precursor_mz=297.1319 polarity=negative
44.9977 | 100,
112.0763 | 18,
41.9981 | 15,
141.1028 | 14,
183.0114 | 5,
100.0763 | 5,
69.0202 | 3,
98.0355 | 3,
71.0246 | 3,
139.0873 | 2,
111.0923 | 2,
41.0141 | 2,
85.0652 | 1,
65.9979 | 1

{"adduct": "[M+HCOO]-", "formula": "C10H16N6O2", "precursor_ion": "C11H17N6O4-", "diagnostic_ions": "41.9981 = cyanate", "smiles": "CC(C)C1C(=O)NCCN1C(=O)Cn1cnnn1", "name": "3-(propan-2-yl)-4-[2-(1H-1,2,3,4-tetrazol-1-yl)acetyl]piperazin-2-one", "instrument": "Orbitrap ID-X", "collision_energy": "NCE 60%"}
